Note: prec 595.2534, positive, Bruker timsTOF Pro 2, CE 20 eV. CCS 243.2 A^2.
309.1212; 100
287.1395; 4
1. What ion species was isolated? [2M+Na]+
2. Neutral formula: C16H18N2O3
3. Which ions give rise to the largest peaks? 309.1212 C16H18N2NaO3+
